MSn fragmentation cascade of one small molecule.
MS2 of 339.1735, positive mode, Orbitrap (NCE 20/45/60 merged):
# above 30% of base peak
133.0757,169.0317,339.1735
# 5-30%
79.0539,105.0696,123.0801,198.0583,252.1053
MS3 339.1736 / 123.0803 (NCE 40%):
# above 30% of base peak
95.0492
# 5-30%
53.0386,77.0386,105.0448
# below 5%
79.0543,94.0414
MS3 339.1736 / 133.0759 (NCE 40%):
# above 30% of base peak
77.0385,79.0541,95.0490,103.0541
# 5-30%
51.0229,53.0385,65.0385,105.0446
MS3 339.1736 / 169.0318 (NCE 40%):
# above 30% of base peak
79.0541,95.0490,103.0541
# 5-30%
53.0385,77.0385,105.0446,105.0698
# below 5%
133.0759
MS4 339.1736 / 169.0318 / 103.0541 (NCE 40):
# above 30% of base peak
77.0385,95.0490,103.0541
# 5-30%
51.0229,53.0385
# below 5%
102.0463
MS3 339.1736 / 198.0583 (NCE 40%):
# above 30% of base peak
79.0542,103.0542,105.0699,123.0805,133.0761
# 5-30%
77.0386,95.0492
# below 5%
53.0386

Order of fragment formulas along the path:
C17H27N2O3S+, minus C9H16N2O2S gives C8H11O+
C17H27N2O3S+, minus C9H18N2O gives C8H9O2S+, minus H2O2S gives C8H7+
C17H27N2O3S+, minus C8H15NO gives C9H12NO2S+
Adduct	[M+H]+
Formula	C17H26N2O3S
Smiles	CCc1ccc(S(=O)(=O)N2CCC(N3CCC(O)C3)CC2)cc1
